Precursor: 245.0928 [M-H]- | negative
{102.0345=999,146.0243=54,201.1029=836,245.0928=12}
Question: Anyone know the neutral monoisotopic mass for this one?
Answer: 246.1004
Question: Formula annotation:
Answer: C13H14N2O3
Question: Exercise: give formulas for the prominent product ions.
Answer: 201.1029 C12H13N2O-
Question: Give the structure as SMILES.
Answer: CC(C)Cn1nc(C(=O)O)c2ccccc2c1=O
Question: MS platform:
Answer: Orbitrap ID-X
Question: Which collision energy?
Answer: NCE 15
